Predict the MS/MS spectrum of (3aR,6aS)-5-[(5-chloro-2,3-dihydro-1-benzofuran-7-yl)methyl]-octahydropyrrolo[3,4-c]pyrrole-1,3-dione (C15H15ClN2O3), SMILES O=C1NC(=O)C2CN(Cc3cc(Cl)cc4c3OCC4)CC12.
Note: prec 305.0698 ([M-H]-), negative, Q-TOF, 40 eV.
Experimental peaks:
Large (over 30%): 137.0351, 139.0514
Medium (5 to 30%): 96.0084, 151.0517
Small (up to 5%): 111.0318, 138.0431, 305.0685
CCS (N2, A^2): 172.6
